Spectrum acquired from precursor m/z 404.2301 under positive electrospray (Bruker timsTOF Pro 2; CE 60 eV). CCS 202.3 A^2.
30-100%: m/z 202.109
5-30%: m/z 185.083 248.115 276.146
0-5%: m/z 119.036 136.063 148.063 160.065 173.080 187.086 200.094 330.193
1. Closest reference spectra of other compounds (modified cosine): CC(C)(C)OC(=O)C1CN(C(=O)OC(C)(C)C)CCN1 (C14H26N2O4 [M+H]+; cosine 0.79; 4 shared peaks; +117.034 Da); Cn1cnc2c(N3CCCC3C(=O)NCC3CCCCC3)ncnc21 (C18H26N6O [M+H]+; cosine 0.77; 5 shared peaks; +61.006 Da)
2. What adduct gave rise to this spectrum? [M+H]+
3. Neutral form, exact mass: 403.2220
4. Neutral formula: C20H29N5O4
5. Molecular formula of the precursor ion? C20H30N5O4+
6. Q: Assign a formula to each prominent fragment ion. 330.193 C17H24N5O2+; 276.146 C13H18N5O2+; 248.115 C11H14N5O2+; 202.109 C10H12N5+; 185.083 C10H9N4+; 148.063 C6H6N5+; 136.063 C5H6N5+
7. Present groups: ester, alcohol, pyrrolidine, imidazole, pyrimidine
8. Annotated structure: CCOC(=O)C1(C)CCN(c2ncnc3c2ncn3CC2(CO)CCOCC2)C1
